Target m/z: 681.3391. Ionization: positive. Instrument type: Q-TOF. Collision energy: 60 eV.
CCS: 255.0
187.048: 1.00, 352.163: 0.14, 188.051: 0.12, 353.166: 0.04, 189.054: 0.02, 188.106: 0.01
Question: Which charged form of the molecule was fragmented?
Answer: [2M+Na]+
Question: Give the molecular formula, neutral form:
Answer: C18H23N3O3
Question: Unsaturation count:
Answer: 9
Question: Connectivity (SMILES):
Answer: Cc1ccn(C)c(=O)c1NC(=O)N1CCC(C)CC1c1ccco1
